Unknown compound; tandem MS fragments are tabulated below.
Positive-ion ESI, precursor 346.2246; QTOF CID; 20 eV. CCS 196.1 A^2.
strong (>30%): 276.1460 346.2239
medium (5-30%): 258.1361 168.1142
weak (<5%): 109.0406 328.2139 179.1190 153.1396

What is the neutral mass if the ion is [M+H]+? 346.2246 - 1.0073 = 345.2173 Da.
Note: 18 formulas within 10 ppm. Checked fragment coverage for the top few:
C9H29FN9O2P +2.1 ppm, 99%
C16H32N3O3P -2.3 ppm, 100%
C18H27N5O2 +2.5 ppm, 100%
C17H32ClN3O2 -2.8 ppm, 100%
C17H31NO6 +6.3 ppm, 95%
Fragment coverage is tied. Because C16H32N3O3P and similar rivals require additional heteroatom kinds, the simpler C18H27N5O2 is chosen (+2.5 ppm; RDBE 8).
Candidate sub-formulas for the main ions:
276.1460 C13H18N5O2+, loss of C5H10
258.1361 C13H16N5O+, loss of C5H12O
168.1142 C8H14N3O+, loss of C10H14N2O
109.0406 C5H5N2O+, loss of C13H23N3O
Structure: CCC(CC)n1nc(C)cc1C(=O)Nc1cc(C2CCOCC2)[nH]n1 (C18H27N5O2).
